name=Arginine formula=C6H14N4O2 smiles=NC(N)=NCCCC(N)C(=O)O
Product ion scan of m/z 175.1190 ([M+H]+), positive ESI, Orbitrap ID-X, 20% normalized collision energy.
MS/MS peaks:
60.055=89|70.065=98|72.080=7|112.087=8|114.102=2|115.086=2|116.070=82|130.097=33|157.108=5|158.092=28|175.119=100
